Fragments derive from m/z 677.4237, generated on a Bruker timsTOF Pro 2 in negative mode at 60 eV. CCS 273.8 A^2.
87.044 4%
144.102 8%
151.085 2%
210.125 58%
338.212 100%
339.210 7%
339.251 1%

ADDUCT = [2M-H]-
FORMULA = C17H29N3O4
PRECURSOR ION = C34H57N6O8-
SMILES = O=C(CCCc1nc(C(C)(C)C)no1)NC(C)(C)C(C)(C)C(=O)O
